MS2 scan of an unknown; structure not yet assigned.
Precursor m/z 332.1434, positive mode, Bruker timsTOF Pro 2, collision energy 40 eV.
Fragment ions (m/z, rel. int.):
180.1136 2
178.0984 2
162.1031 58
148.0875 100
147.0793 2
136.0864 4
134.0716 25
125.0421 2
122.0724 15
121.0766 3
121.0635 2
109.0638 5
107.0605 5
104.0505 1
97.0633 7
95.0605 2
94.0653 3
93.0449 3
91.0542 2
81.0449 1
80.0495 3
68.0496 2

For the [M+H]+ case the neutral comes to 332.1434 - 1.0073 = 331.1361 Da.
Formula: C17H21N3O2S, +2.0 ppm, RDBE 9 (one of 53 candidates at 10 ppm).
Annotated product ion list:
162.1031 C9H12N3+, loss of C8H10O2S
148.0875 C8H10N3+, loss of C9H12O2S
134.0716 C7H8N3+, loss of C10H14O2S
122.0724 C6H8N3+, loss of C11H14O2S
107.0605 C6H7N2+, loss of C11H15NO2S
With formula C17H21N3O2S, the structure that explains the spectrum is Cc1ccc(S(=O)(=O)Cc2nnc(C3CC3)n2C2CC2)c(C)c1.
